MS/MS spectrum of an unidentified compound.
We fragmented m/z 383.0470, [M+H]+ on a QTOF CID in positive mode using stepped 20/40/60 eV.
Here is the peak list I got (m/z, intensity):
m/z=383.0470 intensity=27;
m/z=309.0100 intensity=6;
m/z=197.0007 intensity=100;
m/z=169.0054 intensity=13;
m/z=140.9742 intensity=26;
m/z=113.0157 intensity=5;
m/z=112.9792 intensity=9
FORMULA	C16H15ClN2O5S
SMILES	CCOC(=O)Cc1csc(NC(=O)c2cc(Cl)c3c(c2)OCCO3)n1
NAME	ethyl 2-[2-(8-chloro-2,3-dihydro-1,4-benzodioxine-6-amido)-1,3-thiazol-4-yl]acetate
